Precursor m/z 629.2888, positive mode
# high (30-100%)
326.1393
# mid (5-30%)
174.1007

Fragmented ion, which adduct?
[2M+Na]+
Provide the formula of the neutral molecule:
C15H18FN5O
Q: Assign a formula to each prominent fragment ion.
326.1393 C15H18FN5NaO+, 174.1007 C8H13N3Na+
Translate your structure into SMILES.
Cn1ccnc1C1CCN(C(=O)NCc2ncccc2F)C1
Instrument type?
Bruker timsTOF Pro 2
Which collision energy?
stepped 20/40/60 eV
CCS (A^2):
232.6
